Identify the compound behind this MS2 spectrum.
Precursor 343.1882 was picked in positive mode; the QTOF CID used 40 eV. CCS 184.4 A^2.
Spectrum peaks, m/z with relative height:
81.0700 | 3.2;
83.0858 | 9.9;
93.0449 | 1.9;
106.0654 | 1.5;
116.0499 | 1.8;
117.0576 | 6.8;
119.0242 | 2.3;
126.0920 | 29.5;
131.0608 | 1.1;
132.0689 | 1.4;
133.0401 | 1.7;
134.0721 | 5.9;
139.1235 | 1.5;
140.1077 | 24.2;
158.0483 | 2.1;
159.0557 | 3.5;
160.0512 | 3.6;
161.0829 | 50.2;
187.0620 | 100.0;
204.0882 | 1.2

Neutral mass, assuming [M+H]+: 343.1882 - 1.0073 = 342.1809 Da.
Filtering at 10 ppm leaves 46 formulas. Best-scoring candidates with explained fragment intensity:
C9H24ClFN10O +0.6 ppm, 95%
C17H22N6O2 +1.5 ppm, 100%
C14H23FN6O3 -1.9 ppm, 98%
C16H26N2O6 +5.4 ppm, 94%
The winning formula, C17H22N6O2, shows a +1.5 ppm deviation and RDBE 10.
Assigned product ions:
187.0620 C9H7N4O+, loss of C8H16N2O
161.0829 C8H9N4+, loss of C9H14N2O2
140.1077 C8H14NO+, loss of C9H9N5O
126.0920 C7H12NO+, loss of C10H11N5O
83.0858 C6H11+, loss of C11H12N6O2
Everything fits CNC(=O)C1CCC(NC(=O)Nc2ccc(-n3cccn3)nc2)CC1, a C17H22N6O2 molecule.
